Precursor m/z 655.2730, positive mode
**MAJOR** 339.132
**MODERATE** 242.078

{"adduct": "[2M+Na]+", "formula": "C17H20N2O4", "fragments": "339.132 C17H20N2NaO4+", "smiles": "O=C(O)C1CCCN1C(=O)Cc1ccc(N2CCCC2=O)cc1", "instrument": "Bruker timsTOF Pro 2", "collision_energy": "40 eV", "ccs": "228.3"}
